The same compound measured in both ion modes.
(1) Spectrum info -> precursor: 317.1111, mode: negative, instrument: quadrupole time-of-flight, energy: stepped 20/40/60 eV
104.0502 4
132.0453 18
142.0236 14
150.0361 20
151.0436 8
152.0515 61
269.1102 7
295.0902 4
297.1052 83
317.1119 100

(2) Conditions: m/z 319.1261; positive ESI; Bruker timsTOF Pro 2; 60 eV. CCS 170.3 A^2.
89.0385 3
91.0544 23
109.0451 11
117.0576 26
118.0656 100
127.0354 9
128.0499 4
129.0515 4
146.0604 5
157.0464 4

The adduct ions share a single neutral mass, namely 318.1184 from 317.1111 as [M-H]-, 318.1188 from 319.1261 as [M+H]+.
Q: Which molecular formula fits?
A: C17H16F2N2O2
Q: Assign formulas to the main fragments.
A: from the [M+H]+ precursor, 127.0354 C7H5F2+, 118.0656 C8H8N+, 117.0576 C8H7N+, 109.0451 C7H6F+, 91.0544 C7H7+
Q: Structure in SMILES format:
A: O=C(NCCc1c(F)cc(O)cc1F)C1CC1c1cccnc1
